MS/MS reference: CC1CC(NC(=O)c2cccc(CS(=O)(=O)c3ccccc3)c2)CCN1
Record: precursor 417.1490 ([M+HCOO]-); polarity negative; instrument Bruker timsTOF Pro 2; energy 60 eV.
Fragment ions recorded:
tall (30-100%): 141.001, 231.149 | medium (5-30%): 165.071, 230.142, 77.038, 167.087 | short (0-5%): 93.033, 305.166
